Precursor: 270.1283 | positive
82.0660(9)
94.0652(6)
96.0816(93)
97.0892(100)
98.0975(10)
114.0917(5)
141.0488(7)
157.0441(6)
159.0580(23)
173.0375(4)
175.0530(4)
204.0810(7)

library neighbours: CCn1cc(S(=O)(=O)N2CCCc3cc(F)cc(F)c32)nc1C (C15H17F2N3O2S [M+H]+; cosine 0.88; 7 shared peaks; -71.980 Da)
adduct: [M+H-H2O]+
formula: C12H21N3O3S
fragments: 204.0810 C7H14N3O2S+, 98.0975 C6H12N+, 97.0892 C6H11N+, 96.0816 C6H10N+, 82.0660 C5H8N+
rdbe: 4
smiles: N(C)(CC(O)C1CC1)S(=O)(=O)c1c[nH]c(C(C)C)n1
instrument: Bruker timsTOF Pro 2
collision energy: 20 eV
ccs: 166.9
